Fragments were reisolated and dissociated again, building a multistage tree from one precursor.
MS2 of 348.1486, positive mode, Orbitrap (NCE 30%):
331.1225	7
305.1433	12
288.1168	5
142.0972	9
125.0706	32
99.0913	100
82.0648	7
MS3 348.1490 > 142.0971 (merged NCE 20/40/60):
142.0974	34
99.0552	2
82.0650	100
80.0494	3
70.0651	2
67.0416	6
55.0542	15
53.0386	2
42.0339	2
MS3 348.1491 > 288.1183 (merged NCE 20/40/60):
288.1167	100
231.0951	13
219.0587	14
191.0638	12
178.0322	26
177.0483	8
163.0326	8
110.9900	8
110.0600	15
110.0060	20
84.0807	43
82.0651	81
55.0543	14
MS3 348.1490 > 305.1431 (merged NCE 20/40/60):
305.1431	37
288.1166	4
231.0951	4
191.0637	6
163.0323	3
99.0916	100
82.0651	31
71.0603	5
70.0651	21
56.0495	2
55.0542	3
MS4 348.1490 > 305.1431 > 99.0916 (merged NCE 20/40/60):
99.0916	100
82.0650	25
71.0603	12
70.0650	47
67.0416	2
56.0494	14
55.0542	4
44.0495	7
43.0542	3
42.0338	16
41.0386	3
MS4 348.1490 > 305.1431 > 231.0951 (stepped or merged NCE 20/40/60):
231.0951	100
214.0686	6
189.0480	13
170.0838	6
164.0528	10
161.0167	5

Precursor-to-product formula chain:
C16H22N5O2S+ -(C10H10N2OS)-> C6H12N3O+
C16H22N5O2S+ -(CH4N2O)-> C15H18N3OS+
C16H22N5O2S+ -(CHNO)-> C15H21N4OS+ -(C10H10N2OS)-> C5H11N2+
C16H22N5O2S+ -(CHNO)-> C15H21N4OS+ -(C2H6N2O)-> C13H15N2S+
1. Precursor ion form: [M+H]+
2. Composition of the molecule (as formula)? C16H21N5O2S
3. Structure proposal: N#Cc1c(NC(=O)CN2CCC(NC(N)=O)C2)sc2c1CCCC2
